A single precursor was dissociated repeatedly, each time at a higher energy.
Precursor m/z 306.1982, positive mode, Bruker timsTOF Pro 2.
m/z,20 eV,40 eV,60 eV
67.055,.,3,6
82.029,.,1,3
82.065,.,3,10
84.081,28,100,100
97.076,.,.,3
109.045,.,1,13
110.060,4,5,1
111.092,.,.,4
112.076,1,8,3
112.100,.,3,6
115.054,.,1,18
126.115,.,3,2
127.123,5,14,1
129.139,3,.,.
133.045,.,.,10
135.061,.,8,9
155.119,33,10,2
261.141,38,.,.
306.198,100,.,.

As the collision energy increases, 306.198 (C17H25FN3O+) gives way to 84.081 (C5H10N+) as the dominant ion.
- Ion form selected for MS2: [M+H]+
- Assign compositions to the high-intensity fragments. 261.141 C15H18FN2O+, 155.119 C8H15N2O+, 133.045 C9H6F+, 127.123 C7H15N2+, 115.054 C9H7+, 109.045 C7H6F+, 84.081 C5H10N+
- Empirical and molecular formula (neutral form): C17H24FN3O
- Molecular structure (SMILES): CN(C)C1CCCN(C(=O)NC2CC2c2ccc(F)cc2)C1
